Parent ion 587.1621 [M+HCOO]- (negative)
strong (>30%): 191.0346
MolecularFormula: C24H30O14. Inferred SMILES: OC1C(Oc2cc3oc(=O)ccc3cc2OC)OC(COC2OC(C)C(O)C(O)C2O)C(O)C1OC(C)=O. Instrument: Orbitrap ID-X. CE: NCE 15%.
